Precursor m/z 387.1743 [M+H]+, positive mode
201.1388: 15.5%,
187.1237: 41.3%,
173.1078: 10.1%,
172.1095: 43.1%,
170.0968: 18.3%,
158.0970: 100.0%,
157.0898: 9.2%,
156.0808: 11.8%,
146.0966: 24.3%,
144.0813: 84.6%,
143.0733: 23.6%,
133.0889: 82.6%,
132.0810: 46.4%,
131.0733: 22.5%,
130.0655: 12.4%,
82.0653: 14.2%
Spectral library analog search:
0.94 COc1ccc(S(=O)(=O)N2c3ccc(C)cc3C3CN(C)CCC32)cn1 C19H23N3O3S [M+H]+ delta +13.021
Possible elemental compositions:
C16H29F2O6P (+0.1 ppm), C21H26N2O3S (+1.6 ppm), C12H23N10O3P (-5.7 ppm), C10H24ClFN10O3 (-9.1 ppm), C17H27F4O3P (+9.4 ppm); 99 CHNOPSFCl formulas within 10 ppm
Elemental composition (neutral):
C21H26N2O3S
Which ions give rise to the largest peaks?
158.0970 C11H12N+; 144.0813 C10H10N+; 133.0889 C9H11N+
Can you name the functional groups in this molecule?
methoxy, tertiary amine, aniline nitrogen, sulfonamide, benzene ring, piperidine
Propose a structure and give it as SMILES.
COc1ccc(C)cc1S(=O)(=O)N1c2ccc(C)cc2C2CN(C)CCC21
Instrument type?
Bruker timsTOF Pro 2
Energy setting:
60 eV
CCS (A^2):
189.0
